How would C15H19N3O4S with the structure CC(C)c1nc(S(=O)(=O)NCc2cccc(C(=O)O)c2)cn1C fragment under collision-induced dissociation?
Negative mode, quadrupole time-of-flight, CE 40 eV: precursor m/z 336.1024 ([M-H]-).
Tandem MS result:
**Big peaks (> 30 %)** 123.0559, 276.0814 [C13H14N3O2S-], 171.0241, 170.0280 [C7H8NO2S-], 172.0310 [C6H8N2O2S-], 277.0888, 202.0660
**Mid-size peaks (5–30 %)** 186.0350, 184.0874, 139.0875, 122.0721, 185.0947, 228.1504, 107.0615 [C6H7N2-], 131.0611, 63.9641 [O2S-]
CCS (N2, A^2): 171.9
